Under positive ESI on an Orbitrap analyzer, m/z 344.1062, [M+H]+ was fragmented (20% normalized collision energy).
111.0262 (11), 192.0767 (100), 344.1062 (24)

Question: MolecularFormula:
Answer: C17H17N3O3S
Question: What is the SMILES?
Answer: Cc1ccc(CCc2nc(-c3cc4c([nH]c3=O)CCOC4)no2)s1
